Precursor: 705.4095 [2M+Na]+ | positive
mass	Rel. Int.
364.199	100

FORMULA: C20H27N3O2
INSTRUMENT: Bruker timsTOF Pro 2
COLLISION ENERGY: stepped 20/40/60 eV
CCS: 256.3
